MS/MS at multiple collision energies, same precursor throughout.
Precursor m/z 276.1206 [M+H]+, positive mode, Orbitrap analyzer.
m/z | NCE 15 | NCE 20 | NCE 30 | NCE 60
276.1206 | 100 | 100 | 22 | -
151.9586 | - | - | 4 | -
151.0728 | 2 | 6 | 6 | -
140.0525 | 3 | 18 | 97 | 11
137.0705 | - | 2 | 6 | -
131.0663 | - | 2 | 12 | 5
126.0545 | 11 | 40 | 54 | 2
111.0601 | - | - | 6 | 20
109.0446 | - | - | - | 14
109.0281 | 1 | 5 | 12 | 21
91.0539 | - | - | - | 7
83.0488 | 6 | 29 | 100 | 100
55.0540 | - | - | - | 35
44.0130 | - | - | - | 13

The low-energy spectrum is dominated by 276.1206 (C13H17F3NO2+), the high-energy spectrum by 83.0488 (C5H7O+).
FRAGMENTS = 131.0663 C7H9F2+; 126.0545 C6H8NO2+; 111.0601 C7H8F+; 109.0446 C7H6F+; 109.0281 C6H5O2+; 83.0488 C5H7O+; 55.0540 C4H7+; 44.0130 CH2NO+
FORMULA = C13H16F3NO2
SMILES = Cc1cc(C(=O)NC2CCC(C(F)(F)F)CC2)co1
